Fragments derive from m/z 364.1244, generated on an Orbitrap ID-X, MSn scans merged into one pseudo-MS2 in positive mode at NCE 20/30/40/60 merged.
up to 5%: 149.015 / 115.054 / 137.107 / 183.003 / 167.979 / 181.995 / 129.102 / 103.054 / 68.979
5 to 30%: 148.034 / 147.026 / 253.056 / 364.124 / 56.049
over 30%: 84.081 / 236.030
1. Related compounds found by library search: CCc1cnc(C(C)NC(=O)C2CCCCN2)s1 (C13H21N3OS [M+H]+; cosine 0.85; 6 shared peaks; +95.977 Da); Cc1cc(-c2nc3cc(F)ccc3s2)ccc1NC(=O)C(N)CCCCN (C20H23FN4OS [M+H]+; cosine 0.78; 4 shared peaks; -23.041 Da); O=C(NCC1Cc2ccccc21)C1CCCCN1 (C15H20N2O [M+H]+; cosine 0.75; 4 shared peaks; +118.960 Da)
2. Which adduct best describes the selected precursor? [M+H]+
3. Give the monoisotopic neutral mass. 363.1172
4. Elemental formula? C18H22ClN3OS
5. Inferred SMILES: Cc1sc(C(C)NC(=O)C2CCCCN2)nc1-c1ccc(Cl)cc1
